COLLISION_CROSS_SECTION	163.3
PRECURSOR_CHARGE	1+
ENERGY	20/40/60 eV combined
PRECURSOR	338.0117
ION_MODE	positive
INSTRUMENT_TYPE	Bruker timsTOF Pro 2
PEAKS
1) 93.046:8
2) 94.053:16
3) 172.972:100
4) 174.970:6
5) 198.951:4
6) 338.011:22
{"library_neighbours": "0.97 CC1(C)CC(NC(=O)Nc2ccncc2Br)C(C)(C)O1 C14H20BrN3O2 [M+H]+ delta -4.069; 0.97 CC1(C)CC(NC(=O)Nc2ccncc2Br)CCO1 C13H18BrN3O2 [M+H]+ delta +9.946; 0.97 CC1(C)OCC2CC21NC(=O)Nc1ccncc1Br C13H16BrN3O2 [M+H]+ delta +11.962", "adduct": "[M+H]+", "neutral_mass": "337.0038", "formula": "C11H11BrF3N3O", "fragments": "198.951 C6H4BrN2O+", "smiles": "O=C(Nc1ccncc1Br)NC1(C(F)(F)F)CCC1"}
